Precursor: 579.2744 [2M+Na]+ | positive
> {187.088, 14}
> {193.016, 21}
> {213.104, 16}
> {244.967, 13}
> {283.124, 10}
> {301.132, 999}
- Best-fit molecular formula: C15H19FN2O2
- IHD? 7
- Inferred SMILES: Cc1ccc(F)cc1NC(=O)CN1CCCCCC1=O
- Instrument: Bruker timsTOF Pro 2
- CE: 60 eV
- Collision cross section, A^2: 230.6
